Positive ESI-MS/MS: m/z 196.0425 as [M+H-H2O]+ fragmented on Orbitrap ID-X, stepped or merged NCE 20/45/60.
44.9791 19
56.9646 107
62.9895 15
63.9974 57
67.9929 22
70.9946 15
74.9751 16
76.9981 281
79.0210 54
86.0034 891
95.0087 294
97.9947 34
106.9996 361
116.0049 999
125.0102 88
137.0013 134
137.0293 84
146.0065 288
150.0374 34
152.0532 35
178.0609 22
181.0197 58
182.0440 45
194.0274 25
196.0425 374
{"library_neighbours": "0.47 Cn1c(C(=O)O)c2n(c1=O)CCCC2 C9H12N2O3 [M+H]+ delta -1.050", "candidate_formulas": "C7H13F2NS2 (+0.2 ppm), C9H11NO3S (-0.8 ppm), C10H4FN5 (+3.4 ppm); 5 CHNOPSFCl formulas within 5 ppm", "formula": "C9H11NO3S", "fragments": "181.0197 C8H7NO2S+, 152.0532 C8H10NS+, 150.0374 C8H8NS+, 146.0065 C8H4NS+, 137.0293 C7H7NS+", "smiles": "Cc1nc(C2CCCO2)sc1C(=O)O"}
